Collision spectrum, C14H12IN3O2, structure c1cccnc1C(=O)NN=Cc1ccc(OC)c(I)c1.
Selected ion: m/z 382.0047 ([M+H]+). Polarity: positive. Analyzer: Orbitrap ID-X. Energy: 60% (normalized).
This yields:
above 30% of base peak	195.0316, 169.0161, 96.0440
5-30%	124.0388, 105.0443 [C6H5N2+], 94.0409, 78.0460 [C6H6+], 78.0334 [C5H4N+], 71.0488, 44.0493
below 5%	259.9551, 217.9217, 212.0585, 105.0334 [C7H5O+], 80.0491 [C5H6N+], 56.0491
